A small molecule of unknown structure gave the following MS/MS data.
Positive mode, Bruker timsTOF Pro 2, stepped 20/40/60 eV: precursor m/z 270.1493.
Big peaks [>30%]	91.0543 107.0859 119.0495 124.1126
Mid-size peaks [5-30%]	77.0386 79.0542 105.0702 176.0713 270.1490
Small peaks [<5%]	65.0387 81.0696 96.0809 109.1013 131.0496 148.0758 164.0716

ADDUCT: [M+H-H2O]+
FORMULA: C17H21NO3
SMILES: C1CCC1(O)C1(CNC(=O)C2COc3ccccc32)CC1
NAME: N-{[1-(1-hydroxycyclobutyl)cyclopropyl]methyl}-2,3-dihydro-1-benzofuran-3-carboxamide
